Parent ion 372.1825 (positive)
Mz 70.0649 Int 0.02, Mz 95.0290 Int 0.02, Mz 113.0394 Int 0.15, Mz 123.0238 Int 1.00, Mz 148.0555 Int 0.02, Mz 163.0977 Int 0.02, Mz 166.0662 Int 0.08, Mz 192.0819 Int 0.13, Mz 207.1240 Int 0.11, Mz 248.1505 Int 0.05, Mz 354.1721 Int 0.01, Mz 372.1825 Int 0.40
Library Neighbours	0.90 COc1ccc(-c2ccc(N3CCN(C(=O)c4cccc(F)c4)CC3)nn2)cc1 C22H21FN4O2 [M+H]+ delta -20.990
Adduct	[M+H]+
Candidate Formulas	C15H27F2NO7 (-0.9 ppm), C11H23F6N5O2 (-1.0 ppm), C19H22FN5O2 (-1.4 ppm), C14H31ClN3O4P (+3.1 ppm); 29 CHNOPSFCl formulas within 5 ppm
Formula	C19H22FN5O2
Fragments	207.1240 C10H15N4O+; 192.0819 C11H11FNO+; 123.0238 C7H4FO+
Smiles	c1nc(N2CCOCC2)cc(N2CCN(C(=O)c3cccc(F)c3)CC2)n1
Instrument	Orbitrap ID-X
Collision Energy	NCE 20/45/60 merged
